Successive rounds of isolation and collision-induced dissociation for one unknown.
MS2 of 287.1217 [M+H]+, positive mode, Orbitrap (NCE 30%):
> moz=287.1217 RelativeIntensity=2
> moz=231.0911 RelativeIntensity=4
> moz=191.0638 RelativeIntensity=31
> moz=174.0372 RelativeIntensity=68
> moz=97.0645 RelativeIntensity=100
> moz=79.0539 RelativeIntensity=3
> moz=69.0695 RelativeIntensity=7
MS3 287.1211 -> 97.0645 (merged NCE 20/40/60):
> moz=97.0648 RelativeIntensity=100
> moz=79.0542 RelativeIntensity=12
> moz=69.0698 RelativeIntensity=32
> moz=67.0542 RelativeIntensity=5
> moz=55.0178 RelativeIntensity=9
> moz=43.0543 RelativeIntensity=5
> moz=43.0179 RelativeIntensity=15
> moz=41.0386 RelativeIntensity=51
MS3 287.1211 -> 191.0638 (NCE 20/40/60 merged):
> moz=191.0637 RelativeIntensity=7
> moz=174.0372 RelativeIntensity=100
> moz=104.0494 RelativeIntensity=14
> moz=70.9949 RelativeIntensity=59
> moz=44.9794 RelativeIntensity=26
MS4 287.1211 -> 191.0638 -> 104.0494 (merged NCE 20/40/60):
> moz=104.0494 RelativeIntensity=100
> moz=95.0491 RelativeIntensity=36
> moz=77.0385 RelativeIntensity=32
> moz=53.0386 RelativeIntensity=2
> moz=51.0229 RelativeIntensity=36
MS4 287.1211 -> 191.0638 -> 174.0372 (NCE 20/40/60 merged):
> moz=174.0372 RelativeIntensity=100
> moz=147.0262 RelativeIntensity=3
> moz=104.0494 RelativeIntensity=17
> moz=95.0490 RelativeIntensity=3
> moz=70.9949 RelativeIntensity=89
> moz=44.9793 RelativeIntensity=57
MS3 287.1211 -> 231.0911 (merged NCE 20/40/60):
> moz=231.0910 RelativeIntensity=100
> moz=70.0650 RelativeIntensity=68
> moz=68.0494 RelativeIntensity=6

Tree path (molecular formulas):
C16H19N2OS+ -(C10H10N2S)-> C6H9O+
C16H19N2OS+ -(C6H8O)-> C10H11N2S+ -(H3N)-> C10H8NS+
C16H19N2OS+ -(H8OS)-> C16H11N2+
Question: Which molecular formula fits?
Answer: C16H18N2OS
Question: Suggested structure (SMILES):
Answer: CC1(C)CC1C(=O)NCc1csc(-c2ccccc2)n1
